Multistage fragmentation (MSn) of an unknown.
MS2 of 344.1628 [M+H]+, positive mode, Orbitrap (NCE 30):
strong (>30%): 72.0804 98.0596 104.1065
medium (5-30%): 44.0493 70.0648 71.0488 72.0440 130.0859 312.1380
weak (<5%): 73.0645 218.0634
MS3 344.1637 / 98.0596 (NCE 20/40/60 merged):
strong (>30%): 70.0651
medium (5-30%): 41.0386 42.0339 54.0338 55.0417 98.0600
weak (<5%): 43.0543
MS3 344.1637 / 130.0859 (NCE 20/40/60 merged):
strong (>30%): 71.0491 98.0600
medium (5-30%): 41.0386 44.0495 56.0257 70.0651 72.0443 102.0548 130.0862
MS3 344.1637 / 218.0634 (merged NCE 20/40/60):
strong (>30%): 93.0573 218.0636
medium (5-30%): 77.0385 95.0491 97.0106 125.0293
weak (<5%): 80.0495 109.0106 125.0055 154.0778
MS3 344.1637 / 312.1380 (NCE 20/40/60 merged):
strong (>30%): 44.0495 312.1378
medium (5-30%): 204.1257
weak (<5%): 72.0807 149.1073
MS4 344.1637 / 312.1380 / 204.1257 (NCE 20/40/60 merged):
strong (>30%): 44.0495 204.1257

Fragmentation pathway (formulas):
C15H26N3O4S+, minus C10H18N2O3S gives C5H8NO+
C15H26N3O4S+, minus C9H14N2O2S gives C6H12NO2+
C15H26N3O4S+, minus CH4O gives C14H22N3O3S+, minus C2H6NO2S gives C12H16N2O+
State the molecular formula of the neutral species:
C15H25N3O4S
Structural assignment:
COCCCN(C)C(=O)Nc1ccc(S(=O)(=O)N(C)C)c(C)c1
